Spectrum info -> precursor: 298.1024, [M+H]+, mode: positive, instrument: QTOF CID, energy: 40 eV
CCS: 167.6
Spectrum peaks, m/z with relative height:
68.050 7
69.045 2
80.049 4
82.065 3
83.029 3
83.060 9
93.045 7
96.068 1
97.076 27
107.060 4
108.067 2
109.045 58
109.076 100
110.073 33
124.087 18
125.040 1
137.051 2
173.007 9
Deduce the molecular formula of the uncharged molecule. C13H16FN3O2S. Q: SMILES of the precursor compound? Cc1cc(F)ccc1S(=O)(=O)NCc1cn(C)nc1C.
